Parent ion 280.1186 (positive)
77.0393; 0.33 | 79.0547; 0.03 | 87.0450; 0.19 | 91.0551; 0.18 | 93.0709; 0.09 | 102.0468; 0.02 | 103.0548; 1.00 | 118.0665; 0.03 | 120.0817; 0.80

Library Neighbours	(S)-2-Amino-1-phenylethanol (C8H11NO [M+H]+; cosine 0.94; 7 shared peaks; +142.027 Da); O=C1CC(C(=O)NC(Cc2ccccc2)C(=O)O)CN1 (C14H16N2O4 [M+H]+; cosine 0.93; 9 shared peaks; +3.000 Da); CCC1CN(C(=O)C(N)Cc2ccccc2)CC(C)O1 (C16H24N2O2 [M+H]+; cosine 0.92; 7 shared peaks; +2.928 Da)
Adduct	[M+H]+
Neutral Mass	279.1107
Formula	C14H17NO5
Fragments	120.0817 C8H10N+, 103.0548 C8H7+, 91.0551 C7H7+, 87.0450 C4H7O2+, 77.0393 C6H5+
Diagnostic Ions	120.0817 = phenylalanine immonium; 91.0551 = benzyl/tropylium; 77.0393 = phenyl
Smiles	c1(CC(NC(=O)C2COCCO2)C(=O)O)ccccc1
Instrument	Bruker timsTOF Pro 2
Collision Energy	60 eV
Ccs	159.2
